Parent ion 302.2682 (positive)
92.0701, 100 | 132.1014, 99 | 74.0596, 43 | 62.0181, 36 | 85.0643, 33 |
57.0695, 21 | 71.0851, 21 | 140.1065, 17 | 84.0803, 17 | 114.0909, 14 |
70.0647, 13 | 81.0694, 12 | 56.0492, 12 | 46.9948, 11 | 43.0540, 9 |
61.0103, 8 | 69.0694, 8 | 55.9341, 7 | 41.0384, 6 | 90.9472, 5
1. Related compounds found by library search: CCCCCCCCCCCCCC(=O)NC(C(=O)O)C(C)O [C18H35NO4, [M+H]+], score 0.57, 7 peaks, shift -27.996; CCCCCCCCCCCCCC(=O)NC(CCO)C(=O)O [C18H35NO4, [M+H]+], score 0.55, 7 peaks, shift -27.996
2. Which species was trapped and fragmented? [M+H]+
3. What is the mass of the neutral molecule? 301.2617
4. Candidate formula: C17H35NO3
5. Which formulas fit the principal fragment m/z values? 132.1014 C6H14NO2+, 85.0643 C5H9O+, 74.0596 C3H8NO+, 71.0851 C5H11+, 57.0695 C4H9+
6. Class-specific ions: 84.0803 = tetrahydropyridinium (piperidine type), 57.0695 = butyl cation
7. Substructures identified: alcohol, tertiary amine, piperidine
8. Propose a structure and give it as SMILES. CCC(C)(C)OCC(O)CN1C(C)(C)CC(O)CC1(C)C
9. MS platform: Orbitrap ID-X
10. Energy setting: 60% (normalized)
